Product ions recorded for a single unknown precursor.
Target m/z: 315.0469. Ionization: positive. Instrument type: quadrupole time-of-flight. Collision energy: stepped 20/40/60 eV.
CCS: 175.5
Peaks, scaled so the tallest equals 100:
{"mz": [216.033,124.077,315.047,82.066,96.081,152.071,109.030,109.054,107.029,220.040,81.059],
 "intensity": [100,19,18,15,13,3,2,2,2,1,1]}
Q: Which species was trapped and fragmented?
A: [M+H]+
Q: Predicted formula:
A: C12H14N2O4S2
Q: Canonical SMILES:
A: c1(C)oc(S(=O)(=O)N(C)C)cc1C(=O)Nc1ccsc1
